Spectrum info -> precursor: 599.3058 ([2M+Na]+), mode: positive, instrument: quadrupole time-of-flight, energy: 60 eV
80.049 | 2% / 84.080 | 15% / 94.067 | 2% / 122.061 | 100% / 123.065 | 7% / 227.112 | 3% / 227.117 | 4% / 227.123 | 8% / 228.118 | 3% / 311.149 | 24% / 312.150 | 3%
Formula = C15H20N4O2
Precursor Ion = C30H40N8NaO4+
Smiles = CCc1[nH]ccc1C(=O)NC(C)(c1noc(C)n1)C1CC1
